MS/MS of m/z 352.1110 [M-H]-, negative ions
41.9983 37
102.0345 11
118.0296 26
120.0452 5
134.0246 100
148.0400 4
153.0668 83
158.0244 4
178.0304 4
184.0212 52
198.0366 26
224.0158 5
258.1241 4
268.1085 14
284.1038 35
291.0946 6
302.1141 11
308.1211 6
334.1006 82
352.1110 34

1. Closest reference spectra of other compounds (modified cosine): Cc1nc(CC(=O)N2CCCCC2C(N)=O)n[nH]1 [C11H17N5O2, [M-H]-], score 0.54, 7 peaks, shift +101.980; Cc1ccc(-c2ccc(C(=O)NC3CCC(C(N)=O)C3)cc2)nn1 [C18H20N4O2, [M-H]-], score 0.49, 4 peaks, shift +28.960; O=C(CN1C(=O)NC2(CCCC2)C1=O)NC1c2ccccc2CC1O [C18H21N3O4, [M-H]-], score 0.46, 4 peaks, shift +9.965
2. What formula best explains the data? C16H17F2N3O4
3. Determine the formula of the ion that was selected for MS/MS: C16H16F2N3O4-
4. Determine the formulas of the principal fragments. 334.1006 C16H14F2N3O3-; 284.1038 C15H14N3O3-; 268.1085 C15H14N3O2-; 184.0212 C8H4F2NO2-; 153.0668 C7H9N2O2-; 134.0246 C7H4NO2-; 118.0296 C7H4NO-; 41.9983 CNO-
5. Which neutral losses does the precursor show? H2O (water) to 334.1006
6. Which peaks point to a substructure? 41.9983 = cyanate
7. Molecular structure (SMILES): C(=O)(CN1C(=O)C(F)(F)Oc2ccccc21)NC1(C(N)=O)CCCC1
8. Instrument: Orbitrap ID-X, MSn scans merged into one pseudo-MS2
9. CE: stepped or merged NCE 20/30/40/60
